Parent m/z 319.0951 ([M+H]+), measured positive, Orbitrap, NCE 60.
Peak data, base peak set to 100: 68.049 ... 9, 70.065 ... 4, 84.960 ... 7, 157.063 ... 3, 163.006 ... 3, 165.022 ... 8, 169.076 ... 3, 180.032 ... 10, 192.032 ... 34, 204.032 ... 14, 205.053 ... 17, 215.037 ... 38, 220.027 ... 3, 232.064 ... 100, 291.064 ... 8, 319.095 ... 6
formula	C15H15ClN4O2
smiles	O=C1OCCN1C1CCN(c2ncnc3ccc(Cl)cc23)C1
